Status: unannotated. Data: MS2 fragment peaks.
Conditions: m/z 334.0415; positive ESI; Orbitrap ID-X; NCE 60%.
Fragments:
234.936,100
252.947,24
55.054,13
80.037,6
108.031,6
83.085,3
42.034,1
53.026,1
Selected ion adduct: [M+H]+
Give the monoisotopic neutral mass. 333.0338
Annotated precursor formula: C11H17IN3O+
Assign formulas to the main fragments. 234.936 C5H4IN2O+, 108.031 C5H4N2O+, 83.085 C6H11+, 80.037 C4H4N2+, 55.054 C4H7+
m/z 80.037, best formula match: C4H4N2+
Loss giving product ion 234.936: C6H13N
Give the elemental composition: C11H16IN3O
What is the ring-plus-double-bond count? 5
Detected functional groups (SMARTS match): amide, pyrazole
What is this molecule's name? N-cyclohexyl-4-iodo-1-methyl-1H-pyrazole-3-carboxamide
Structure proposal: Cn1cc(I)c(C(=O)NC2CCCCC2)n1
